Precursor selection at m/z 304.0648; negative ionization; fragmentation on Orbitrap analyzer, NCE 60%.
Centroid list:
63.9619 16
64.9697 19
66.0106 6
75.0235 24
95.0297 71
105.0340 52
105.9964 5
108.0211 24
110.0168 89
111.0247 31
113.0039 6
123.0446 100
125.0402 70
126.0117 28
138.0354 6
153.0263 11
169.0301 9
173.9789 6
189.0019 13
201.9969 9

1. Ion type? [M-H]-
2. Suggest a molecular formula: C12H16FNO5S
3. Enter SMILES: CCCN(CC(=O)O)S(=O)(=O)c1ccc(OC)c(F)c1
